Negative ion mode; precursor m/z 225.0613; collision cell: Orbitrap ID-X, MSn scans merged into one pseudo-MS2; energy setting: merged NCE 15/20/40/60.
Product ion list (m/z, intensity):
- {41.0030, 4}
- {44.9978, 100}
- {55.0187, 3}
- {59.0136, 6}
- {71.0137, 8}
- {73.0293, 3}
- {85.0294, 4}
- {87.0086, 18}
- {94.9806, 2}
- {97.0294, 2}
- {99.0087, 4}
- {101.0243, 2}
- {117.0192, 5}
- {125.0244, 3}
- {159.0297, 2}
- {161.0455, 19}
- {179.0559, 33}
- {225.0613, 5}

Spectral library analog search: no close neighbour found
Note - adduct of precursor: [M+HCOO]-
Assigned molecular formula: C6H12O6
What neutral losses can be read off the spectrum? CH2O2 (formic acid from the adduct) to 179.0559
Class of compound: Alcohols and polyols
Which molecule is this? inositol
What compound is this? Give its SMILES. C1(O)C(O)C(O)C(O)C(O)C1O
Natural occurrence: Glycine max, Pisum sativum, Phaseolus vulgaris and others
